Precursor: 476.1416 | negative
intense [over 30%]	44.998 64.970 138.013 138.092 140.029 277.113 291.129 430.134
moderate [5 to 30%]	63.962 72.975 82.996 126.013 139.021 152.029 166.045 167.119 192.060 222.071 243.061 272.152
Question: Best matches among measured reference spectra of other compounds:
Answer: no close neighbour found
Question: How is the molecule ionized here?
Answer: [M+HCOO]-
Question: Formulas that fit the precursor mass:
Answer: C22H26ClN3O2S (-0.1 ppm), C19H30Cl2F3NS (+1.4 ppm), C31H17N3 (+2.7 ppm), C20H25N5O2S2 (-3.6 ppm); 96 CHNOPSFCl formulas within 5 ppm
Question: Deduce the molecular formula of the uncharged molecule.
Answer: C20H25N5O2S2
Question: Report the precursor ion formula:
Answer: C21H26N5O4S2-
Question: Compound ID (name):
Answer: N-CYCLOPROPYL-1-{6-[({[(THIOPHEN-2-YL)METHYL]CARBAMOYL}METHYL)SULFANYL]PYRIDAZIN-3-YL}PIPERIDINE-3-CARBOXAMIDE
Question: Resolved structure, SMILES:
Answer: O=C(CSc1ccc(N2CCCC(C(=O)NC3CC3)C2)nn1)NCc1cccs1
Question: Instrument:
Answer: Orbitrap ID-X, MSn scans merged into one pseudo-MS2
Question: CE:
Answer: stepped or merged NCE 15/20/40/60
